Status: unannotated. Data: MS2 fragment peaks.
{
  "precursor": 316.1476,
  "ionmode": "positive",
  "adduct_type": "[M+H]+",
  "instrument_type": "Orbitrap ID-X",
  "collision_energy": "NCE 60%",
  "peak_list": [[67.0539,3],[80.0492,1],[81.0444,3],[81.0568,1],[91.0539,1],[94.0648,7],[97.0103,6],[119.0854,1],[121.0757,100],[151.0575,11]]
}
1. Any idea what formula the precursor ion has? C17H22N3OS+
2. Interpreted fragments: 151.0575 C9H11S+, 121.0757 C7H9N2+, 94.0648 C6H8N+
3. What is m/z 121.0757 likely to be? C7H9N2+
4. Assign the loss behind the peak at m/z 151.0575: C8H11N3O
5. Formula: C17H21N3OS
6. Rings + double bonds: 9
7. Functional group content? amide, thiophene, pyrazole
8. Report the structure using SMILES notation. O=C(NC1CCn2nccc2C1)C1(c2cccs2)CCCC1
